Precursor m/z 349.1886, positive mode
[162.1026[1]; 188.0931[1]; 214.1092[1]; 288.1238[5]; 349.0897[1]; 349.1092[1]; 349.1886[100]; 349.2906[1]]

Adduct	[M+H]+
Neutral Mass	348.1811
Candidate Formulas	C18H20N8 (+0.7 ppm), C15H21FN8O (-2.6 ppm), C9H26ClFN8O3 (+3.7 ppm); 16 CHNOPSFCl formulas within 5 ppm
Formula	C18H20N8
Smiles	c1cn(-c2cc(N3CCN(c4cc(C5CC5)ncn4)CC3)ncn2)cn1
Instrument	Orbitrap ID-X
Collision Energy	NCE 20%
